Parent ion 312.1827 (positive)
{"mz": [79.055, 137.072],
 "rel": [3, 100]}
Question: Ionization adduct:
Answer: [M+H]+
Question: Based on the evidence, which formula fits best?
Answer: C17H21N5O
Question: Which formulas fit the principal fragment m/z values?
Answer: 137.072 C7H9N2O+
Question: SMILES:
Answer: CCn1c(NC(=O)c2c(C)nn(C)c2C)nc2cc(C)ccc21
Question: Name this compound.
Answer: N-(1-ethyl-5-methyl-1H-1,3-benzodiazol-2-yl)-1,3,5-trimethyl-1H-pyrazole-4-carboxamide
Question: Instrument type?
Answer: Bruker timsTOF Pro 2
Question: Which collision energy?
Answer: 60 eV
Question: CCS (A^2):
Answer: 175.8
